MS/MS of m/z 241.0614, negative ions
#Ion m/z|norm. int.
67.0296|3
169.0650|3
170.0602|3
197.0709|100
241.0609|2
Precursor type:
[M-H]-
Predicted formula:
C13H10N2O3
Fragmentation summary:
197.0709 C12H9N2O-
2D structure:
O=C(O)c1oc2ccccc2c1Cn1cccn1
Instrument:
Orbitrap ID-X
Energy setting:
15% (normalized)
